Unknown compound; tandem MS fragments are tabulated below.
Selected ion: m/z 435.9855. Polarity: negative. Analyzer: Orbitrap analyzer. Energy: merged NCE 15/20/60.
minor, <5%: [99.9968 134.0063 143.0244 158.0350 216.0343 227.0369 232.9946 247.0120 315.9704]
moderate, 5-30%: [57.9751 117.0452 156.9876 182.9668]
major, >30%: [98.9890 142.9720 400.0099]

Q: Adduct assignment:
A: [M+Cl]-
Q: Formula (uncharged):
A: C17H12ClN5OS2
Q: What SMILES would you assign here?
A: O=C(CSc1ccc(Cl)cc1)Nc1ccc(-c2nn3cnnc3s2)cc1
